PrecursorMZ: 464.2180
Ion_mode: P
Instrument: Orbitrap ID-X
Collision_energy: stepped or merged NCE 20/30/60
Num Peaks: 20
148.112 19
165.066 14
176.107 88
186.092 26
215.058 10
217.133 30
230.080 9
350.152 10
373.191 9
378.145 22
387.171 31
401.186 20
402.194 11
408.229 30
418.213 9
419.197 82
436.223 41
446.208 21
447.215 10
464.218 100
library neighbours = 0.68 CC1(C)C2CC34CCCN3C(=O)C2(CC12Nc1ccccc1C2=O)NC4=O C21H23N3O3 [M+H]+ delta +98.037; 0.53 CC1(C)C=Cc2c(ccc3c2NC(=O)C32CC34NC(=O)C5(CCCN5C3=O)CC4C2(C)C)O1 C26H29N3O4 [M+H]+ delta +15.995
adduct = [M+H]+
candidate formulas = C26H29N3O5 (0.0 ppm), C16H33ClF3N7OS (-0.1 ppm), C19H34F4NO5P (-0.8 ppm), C16H30FN9O4S (-3.9 ppm); 84 CHNOPSFCl formulas within 5 ppm
formula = C26H29N3O5
fragments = 436.223 C25H30N3O4+; 419.197 C25H27N2O4+; 176.107 C11H14NO+
class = Organoheterocyclic compounds > Benzopyrans > 1-benzopyrans
smiles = CC1(C)C=Cc2c(ccc3c2[N+]([O-])=C2C3(O)CC34NC(=O)C5(CCCN5C3=O)CC4C2(C)C)O1
name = (-)-Notoamide U
reported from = Aspergillus versicolor, Aspergillus taichungensis, Aspergillus sclerotiorum, Aspergillus amoenus
